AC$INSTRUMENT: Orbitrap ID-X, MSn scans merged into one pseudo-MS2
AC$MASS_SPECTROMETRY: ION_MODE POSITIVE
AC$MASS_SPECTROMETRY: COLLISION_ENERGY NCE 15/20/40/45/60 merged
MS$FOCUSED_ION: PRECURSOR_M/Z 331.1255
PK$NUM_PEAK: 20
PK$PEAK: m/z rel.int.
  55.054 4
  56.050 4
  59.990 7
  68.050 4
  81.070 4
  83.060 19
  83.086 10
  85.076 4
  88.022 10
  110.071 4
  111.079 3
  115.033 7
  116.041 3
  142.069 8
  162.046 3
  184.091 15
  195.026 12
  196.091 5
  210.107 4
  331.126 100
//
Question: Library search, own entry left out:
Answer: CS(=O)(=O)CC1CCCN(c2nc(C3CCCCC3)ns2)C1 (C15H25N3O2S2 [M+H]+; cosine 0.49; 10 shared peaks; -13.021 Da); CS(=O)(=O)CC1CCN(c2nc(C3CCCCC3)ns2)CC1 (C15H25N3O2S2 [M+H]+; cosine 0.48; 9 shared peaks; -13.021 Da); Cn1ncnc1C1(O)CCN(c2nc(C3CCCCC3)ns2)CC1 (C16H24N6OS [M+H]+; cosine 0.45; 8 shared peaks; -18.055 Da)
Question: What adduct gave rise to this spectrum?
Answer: [M+H]+
Question: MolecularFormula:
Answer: C13H22N4O2S2
Question: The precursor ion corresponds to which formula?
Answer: C13H23N4O2S2+
Question: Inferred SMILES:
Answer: CS(=O)(=O)N1CCN(c2nc(C3CCCCC3)ns2)CC1
